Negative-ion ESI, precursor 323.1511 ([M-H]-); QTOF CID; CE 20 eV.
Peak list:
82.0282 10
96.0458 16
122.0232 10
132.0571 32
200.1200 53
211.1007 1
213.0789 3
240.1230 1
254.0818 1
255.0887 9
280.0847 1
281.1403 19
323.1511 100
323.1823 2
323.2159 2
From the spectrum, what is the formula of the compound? C18H20N4O2. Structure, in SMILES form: Cc1cc(CC(=O)Nc2nc3ccccc3n2C2CCCC2)no1.
